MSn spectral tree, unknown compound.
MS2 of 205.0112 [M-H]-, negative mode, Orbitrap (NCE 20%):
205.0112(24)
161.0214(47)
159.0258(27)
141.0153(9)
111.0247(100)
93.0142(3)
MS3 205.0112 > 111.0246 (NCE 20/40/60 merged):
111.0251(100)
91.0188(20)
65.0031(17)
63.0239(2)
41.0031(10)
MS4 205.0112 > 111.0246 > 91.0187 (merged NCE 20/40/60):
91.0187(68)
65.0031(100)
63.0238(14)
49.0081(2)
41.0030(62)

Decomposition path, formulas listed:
C8H4F3O3- -(C2F2O2)-> C6H4FO- -(FH)-> C6H3O-
Formula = C8H5F3O3
Smiles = O=C(O)c1ccc(OC(F)F)c(F)c1
Name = 4-(difluoromethoxy)-3-fluorobenzoic acid
